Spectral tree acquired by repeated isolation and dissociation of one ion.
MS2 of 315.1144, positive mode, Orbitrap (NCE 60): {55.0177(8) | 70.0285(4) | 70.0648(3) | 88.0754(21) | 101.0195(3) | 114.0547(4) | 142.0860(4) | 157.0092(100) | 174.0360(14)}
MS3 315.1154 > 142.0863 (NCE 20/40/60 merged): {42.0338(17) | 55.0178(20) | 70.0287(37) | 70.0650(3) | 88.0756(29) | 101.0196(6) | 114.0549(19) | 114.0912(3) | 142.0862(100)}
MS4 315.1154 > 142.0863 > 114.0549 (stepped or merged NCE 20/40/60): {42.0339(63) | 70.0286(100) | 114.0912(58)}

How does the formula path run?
C14H17F2N2O4+ -(C7H5F2NO2)-> C7H12NO2+ -(C2H4)-> C5H8NO2+
Adduct	[M+H]+
Formula	C14H16F2N2O4
Smiles	O=C(NCCC(=O)N1CCOCC1)c1c(F)ccc(O)c1F
